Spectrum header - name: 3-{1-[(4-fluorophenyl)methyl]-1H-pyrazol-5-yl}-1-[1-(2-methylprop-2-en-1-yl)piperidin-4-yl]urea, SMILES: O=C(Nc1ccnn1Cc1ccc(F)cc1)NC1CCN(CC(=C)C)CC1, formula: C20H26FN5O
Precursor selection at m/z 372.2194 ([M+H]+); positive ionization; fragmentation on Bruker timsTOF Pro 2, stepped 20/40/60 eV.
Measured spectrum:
181.1344 999
372.2203 837
109.0457 670
192.0939 275
138.1287 266
125.0718 266
82.0657 75
155.1553 74
218.0730 57
84.0811 41
136.1131 38
83.0296 24
